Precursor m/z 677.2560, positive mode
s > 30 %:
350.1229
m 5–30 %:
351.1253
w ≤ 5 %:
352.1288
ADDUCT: [2M+Na]+
FORMULA: C16H17N5O3
INSTRUMENT: Bruker timsTOF Pro 2
COLLISION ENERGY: 20/40/60 eV combined
CCS: 246.6
